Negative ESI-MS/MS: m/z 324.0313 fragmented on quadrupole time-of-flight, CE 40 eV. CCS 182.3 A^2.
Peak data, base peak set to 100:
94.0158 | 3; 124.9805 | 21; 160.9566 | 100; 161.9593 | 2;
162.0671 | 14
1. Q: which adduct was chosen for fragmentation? [M-H]-
2. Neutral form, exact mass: 325.0385
3. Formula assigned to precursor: C14H12Cl2N3O2-
4. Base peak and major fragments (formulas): 162.0671 C8H8N3O-; 160.9566 C6H3Cl2O-; 124.9805 C6H2ClO-
5. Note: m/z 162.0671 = C8H8N3O-
6. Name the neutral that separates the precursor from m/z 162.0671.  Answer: C6H4Cl2O
7. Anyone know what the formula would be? C14H13Cl2N3O2
8. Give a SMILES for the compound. O=C(c1cn[nH]c1)N1CCC(Oc2ccc(Cl)c(Cl)c2)C1
9. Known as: 4-[3-(3,4-dichlorophenoxy)pyrrolidine-1-carbonyl]-1H-pyrazole
